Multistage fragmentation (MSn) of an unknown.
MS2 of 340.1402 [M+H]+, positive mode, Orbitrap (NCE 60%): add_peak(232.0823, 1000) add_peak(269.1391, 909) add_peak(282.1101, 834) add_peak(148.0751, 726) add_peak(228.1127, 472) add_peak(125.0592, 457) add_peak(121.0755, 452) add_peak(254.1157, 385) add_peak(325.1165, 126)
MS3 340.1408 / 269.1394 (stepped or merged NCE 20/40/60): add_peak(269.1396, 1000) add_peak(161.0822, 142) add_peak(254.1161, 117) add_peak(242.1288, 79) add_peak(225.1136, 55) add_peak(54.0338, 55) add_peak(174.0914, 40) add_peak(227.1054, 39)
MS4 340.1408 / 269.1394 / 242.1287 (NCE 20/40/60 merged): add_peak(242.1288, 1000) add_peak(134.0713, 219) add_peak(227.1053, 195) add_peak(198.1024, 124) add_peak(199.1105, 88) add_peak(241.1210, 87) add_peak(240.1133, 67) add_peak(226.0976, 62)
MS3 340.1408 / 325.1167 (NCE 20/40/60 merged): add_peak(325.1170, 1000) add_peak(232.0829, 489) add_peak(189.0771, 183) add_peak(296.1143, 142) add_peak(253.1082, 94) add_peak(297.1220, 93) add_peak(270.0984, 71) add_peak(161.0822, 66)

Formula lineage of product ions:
C17H18N5O3+, minus CH3 gives C16H15N5O3+
{"formula": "C17H17N5O3", "smiles": "[nH]1c(=O)c2c(nc3n(-c4cccc(OC)c4)c(C)c(C)n23)n(C)c1=O"}
